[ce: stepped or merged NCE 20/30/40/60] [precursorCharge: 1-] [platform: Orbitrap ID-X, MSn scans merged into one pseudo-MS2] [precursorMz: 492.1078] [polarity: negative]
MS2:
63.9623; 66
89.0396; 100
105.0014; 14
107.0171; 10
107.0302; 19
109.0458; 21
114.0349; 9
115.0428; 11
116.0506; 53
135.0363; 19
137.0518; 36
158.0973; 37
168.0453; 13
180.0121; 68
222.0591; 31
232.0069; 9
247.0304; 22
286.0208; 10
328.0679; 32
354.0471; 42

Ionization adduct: [M-H]-
Exact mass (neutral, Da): 493.1141
Possible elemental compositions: C22H24FN3O5S2 (+1.9 ppm), C31H13F2N5 (+2.4 ppm), C16H22F6N5O2PS (+3.0 ppm), C16H27Cl2F2N5O4S (+4.4 ppm); 204 CHNOPSFCl formulas within 5 ppm
Molecular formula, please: C22H24FN3O5S2
Q: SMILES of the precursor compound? C(=O)(NN=Cc1cccc(F)c1)c1c(S(=O)(=O)CCC)c(S(=O)(=O)CCC)c2ccccn12
